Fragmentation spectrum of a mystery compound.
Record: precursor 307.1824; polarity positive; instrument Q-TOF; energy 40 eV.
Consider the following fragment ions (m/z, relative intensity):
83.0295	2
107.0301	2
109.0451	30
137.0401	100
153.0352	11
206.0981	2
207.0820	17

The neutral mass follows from [M+H]+ as 307.1824 - 1.0073 = 306.1751 Da.
formula_candidates=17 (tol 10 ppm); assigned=C17H23FN2O2; error=+2.5 ppm; rdbe=7
What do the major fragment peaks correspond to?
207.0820 C12H12FO2+, loss of C5H12N2
153.0352 C8H6FO2+, loss of C9H18N2
137.0401 C8H6FO+, loss of C9H18N2O
109.0451 C7H6F+, loss of C10H18N2O2; fluorobenzyl
The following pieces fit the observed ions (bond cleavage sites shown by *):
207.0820 *C(=O)c1ccc(F)c(COCC2CC2)c1
153.0352 *OCc1cc(C(*)=O)ccc1F
109.0451 *Cc1cc(*)ccc1F
The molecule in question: 1-(1-{3-[(cyclopropylmethoxy)methyl]-4-fluorobenzoyl}pyrrolidin-3-yl)methanamine (C17H23FN2O2), SMILES NCC1CCN(C(=O)c2ccc(F)c(COCC3CC3)c2)C1.
